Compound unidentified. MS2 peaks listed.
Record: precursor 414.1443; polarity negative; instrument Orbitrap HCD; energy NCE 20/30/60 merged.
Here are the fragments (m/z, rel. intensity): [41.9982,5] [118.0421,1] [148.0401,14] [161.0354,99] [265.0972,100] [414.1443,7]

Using [M-H]-, the arithmetic 414.1443 + 1.0073 gives 415.1516 Da for M.
Elemental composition C24H21N3O4 (-3.9 ppm, RDBE 16), picked from 72 formulas within 5 ppm.
Breaking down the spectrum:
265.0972 C16H13N2O2-, loss of C8H7NO2
161.0354 C8H5N2O2-, loss of C16H15NO2
148.0401 C8H6NO2-, loss of C16H14N2O2
41.9982 CNO-, loss of C23H20N2O3; cyanate
Structure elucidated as O=C(NO)c1ccc(Cn2c(=O)n(CCc3ccccc3)c(=O)c3ccccc32)cc1; its formula is C24H21N3O4.
